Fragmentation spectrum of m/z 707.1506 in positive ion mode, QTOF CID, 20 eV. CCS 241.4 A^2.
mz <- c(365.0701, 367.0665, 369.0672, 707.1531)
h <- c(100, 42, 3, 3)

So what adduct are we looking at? [2M+Na]+
Which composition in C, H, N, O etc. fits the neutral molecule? C15H19ClN2O3S
Precursor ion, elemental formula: C30H38Cl2N4NaO6S2+
